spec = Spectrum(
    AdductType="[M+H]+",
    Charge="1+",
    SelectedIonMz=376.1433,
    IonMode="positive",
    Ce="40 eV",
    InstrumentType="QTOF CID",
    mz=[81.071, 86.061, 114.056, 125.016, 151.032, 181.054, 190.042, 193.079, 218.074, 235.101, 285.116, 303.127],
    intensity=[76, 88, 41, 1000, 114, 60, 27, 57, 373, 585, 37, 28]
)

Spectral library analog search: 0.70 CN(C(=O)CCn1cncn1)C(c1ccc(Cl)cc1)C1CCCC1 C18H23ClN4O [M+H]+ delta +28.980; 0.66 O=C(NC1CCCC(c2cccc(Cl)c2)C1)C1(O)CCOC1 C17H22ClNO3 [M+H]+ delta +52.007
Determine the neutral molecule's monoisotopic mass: 375.1350
State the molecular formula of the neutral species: C19H22ClN3O3
Formula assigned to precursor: C19H23ClN3O3+
Annotate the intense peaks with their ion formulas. 235.101 C13H16ClN2+; 151.032 C9H8Cl+; 125.016 C7H6Cl+
Are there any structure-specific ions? 125.016 = chlorobenzyl
Sum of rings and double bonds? 10
Can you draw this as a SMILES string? c1cc(Cl)cc(C2(c3noc(C4CCC(C(N)=O)O4)n3)CCCCC2)c1
